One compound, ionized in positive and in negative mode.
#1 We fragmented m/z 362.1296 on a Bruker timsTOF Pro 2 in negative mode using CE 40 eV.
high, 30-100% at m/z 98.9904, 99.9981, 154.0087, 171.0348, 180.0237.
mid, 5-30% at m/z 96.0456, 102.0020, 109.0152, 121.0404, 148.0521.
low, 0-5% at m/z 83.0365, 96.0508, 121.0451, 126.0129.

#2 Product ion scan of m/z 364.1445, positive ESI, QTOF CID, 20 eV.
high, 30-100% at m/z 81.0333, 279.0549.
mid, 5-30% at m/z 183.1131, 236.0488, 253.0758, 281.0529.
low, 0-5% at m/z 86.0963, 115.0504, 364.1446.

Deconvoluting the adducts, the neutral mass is 363.1369 from 362.1296 as [M-H]-, 363.1372 from 364.1445 as [M+H]+.
FORMULA: C16H21N5O3S
FRAGMENTS: from the [M-H]- precursor, 180.0237 C7H6N3OS-; 171.0348 C5H7N4OS-; 154.0087 C5H4N3OS-; 148.0521 C7H6N3O-; 99.9981 C2H2N3S-
SMILES: CC(Sc1nncn1Cc1ccco1)C(=O)NC(=O)NC1CCCC1
